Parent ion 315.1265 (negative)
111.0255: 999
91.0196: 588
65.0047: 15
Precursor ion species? [M-H]-. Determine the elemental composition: C16H17FN4O2. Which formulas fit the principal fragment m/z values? 111.0255 C6H4FO-. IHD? 10. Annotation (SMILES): O=C(NC1CCN(c2cccnn2)CC1)c1c(O)cccc1F. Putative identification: 2-fluoro-6-hydroxy-N-[1-(pyridazin-3-yl)piperidin-4-yl]benzamide. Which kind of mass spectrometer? Bruker timsTOF Pro 2. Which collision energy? 60 eV. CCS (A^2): 176.9.
